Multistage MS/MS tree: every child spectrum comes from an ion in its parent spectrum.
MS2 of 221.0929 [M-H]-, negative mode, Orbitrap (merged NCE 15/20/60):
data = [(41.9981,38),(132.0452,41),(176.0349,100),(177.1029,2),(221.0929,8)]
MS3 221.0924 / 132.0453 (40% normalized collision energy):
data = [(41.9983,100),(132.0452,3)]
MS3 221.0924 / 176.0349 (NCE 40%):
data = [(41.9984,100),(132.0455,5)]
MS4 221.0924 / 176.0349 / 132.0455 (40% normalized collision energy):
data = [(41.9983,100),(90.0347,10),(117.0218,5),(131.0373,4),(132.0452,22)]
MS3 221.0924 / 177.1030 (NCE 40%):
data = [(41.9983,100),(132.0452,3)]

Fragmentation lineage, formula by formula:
C11H13N2O3-, minus C3H7NO2 gives C8H6NO-
C11H13N2O3-, minus C2H7N gives C9H6NO3-, minus CO2 gives C8H6NO-
C11H13N2O3-, minus CO2 gives C10H13N2O-
{"formula": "C11H14N2O3", "smiles": "Cc1ccc(NC(=O)N(C)C)c(C(=O)O)c1"}
